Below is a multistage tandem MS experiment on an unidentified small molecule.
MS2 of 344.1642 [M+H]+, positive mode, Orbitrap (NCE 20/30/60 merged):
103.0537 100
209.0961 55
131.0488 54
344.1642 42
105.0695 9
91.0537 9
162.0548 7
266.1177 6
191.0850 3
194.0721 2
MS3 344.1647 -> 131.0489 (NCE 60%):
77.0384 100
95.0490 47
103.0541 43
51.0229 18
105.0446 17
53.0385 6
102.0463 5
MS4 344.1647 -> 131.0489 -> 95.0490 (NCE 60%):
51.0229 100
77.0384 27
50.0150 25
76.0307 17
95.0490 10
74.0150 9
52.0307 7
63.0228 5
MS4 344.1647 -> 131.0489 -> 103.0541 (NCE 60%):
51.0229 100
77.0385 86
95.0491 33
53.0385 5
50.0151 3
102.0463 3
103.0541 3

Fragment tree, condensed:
C23H22NO2+ -(C14H15NO)-> C9H7O+ -(C3)-> C6H7O+
C23H22NO2+ -(C14H15NO)-> C9H7O+ -(CO)-> C8H7+
{"formula": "C23H21NO2", "smiles": "CC(=O)c1cccc(NC(=O)c2ccccc2CCc2ccccc2)c1"}
